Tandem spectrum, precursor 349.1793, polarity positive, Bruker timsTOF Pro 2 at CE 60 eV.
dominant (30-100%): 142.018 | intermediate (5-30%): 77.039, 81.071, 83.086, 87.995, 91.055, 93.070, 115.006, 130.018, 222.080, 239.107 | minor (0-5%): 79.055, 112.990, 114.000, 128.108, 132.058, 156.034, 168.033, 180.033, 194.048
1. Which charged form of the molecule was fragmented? [M+H]+
2. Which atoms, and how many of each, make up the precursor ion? C18H26ClN4O+
3. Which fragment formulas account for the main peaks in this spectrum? 222.080 C11H13ClN3+; 142.018 C5H5ClN3+; 130.018 C4H5ClN3+; 83.086 C6H11+; 77.039 C6H5+
4. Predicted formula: C18H25ClN4O
5. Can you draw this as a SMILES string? CC1CCC(C(=O)NC2CC3CN(c4ncncc4Cl)CC3C2)C1
